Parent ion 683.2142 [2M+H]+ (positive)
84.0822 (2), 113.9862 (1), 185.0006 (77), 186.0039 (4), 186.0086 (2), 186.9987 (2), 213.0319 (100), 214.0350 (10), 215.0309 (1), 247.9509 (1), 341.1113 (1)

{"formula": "C16H20ClNO5", "precursor_ion": "C32H41Cl2N2O10+", "smiles": "CCOc1c(Cl)cc(C(=O)N2CCCCC2C(=O)O)cc1OC", "instrument": "Bruker timsTOF Pro 2", "collision_energy": "60 eV", "ccs": "248.0"}
